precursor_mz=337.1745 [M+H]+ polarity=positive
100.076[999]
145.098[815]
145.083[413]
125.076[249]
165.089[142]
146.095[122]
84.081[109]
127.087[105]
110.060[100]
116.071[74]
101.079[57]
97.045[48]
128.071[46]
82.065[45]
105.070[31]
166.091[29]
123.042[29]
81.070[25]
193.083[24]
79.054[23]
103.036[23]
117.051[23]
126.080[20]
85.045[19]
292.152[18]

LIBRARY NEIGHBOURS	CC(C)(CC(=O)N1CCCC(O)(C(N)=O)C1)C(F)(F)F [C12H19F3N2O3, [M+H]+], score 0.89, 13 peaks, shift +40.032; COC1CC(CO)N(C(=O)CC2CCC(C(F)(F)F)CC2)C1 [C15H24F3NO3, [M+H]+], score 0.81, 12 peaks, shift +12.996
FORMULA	C15H23F3N2O3
PRECURSOR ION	C15H24F3N2O3+
FRAGMENTS	145.098 C6H13N2O2+, 145.083 C8H11F2+, 100.076 C5H10NO+
DIAGNOSTIC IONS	84.081 = tetrahydropyridinium (piperidine type)
RDBE	4
SMILES	NC(=O)C1(O)CCCN(C(=O)CC2CCC(C(F)(F)F)CC2)C1
INSTRUMENT	Bruker timsTOF Pro 2
COLLISION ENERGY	40 eV
CCS	175.8
